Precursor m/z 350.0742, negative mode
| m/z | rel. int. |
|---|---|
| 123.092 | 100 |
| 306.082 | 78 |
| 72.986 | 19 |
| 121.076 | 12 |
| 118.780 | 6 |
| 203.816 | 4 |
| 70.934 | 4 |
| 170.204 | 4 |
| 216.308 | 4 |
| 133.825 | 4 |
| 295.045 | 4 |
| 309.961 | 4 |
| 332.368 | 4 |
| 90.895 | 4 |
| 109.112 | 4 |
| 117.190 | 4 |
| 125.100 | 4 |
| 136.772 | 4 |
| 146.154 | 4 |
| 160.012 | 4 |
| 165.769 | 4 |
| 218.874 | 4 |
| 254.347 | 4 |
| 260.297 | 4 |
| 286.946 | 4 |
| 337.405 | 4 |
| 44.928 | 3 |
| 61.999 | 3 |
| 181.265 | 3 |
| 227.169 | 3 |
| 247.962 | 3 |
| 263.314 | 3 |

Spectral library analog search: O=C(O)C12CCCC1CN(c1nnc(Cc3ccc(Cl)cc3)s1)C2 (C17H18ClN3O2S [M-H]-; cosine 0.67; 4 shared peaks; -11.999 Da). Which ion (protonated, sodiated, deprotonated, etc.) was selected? [M-H]-. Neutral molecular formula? C16H18ClN3O2S. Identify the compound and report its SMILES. CC1CC(C(=O)O)CN(c2nnc(Cc3ccc(Cl)cc3)s2)C1. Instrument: Bruker timsTOF Pro 2. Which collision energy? 40 eV. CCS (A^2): 209.3.
